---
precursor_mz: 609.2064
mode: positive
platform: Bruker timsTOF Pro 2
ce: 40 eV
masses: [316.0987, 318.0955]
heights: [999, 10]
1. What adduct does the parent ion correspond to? [2M+Na]+
2. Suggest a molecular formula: C15H19NO3S
3. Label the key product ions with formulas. 316.0987 C15H19NNaO3S+
